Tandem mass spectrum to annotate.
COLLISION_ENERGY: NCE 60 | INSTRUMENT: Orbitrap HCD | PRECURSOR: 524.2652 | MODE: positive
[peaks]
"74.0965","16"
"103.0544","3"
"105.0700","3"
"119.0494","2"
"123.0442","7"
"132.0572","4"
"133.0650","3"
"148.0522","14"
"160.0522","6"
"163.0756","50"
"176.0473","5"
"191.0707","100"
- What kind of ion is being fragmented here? [M+H]+
- MONOISOTOPIC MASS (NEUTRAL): 523.2570
- Looking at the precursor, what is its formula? C30H38NO7+
- Interpreted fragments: 191.0707 C11H11O3+; 163.0756 C10H11O2+; 148.0522 C9H8O2+; 123.0442 C7H7O2+; 74.0965 C4H12N+
- Deduce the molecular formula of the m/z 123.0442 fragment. C7H7O2+
- What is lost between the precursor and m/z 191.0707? C19H27NO4
- What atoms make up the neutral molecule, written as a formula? C30H37NO7
- What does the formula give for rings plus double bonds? 13
- Does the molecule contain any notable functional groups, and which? amide; ketone; methoxy; benzene ring
- Structure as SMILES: CCN(CC)C(=O)CC(C)(C(=O)C=Cc1ccc(OC)c(OC)c1)C(=O)C=Cc1ccc(OC)c(OC)c1
- What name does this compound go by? TML-6
